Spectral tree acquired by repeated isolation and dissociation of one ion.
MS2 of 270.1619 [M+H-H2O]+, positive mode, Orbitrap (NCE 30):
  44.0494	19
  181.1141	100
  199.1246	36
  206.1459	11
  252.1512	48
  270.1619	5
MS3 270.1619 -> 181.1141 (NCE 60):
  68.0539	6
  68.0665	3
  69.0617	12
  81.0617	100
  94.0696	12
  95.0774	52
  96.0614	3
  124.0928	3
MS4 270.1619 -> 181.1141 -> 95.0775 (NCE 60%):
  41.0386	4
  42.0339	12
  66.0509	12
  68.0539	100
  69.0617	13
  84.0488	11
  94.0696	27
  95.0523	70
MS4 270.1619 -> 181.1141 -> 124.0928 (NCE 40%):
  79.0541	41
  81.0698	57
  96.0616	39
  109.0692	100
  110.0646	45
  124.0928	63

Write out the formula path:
C11H21BN3O4+ -(C3H7NO2)-> C8H14BN2O2+ -(C2H3NO)-> C6H11BNO+
Q: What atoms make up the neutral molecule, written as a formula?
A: C11H22BN3O5
Q: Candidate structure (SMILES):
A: CC(N)C(=O)N1CC(CCCB(O)O)C(N)(C(=O)O)C1
Q: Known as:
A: Numidargistat
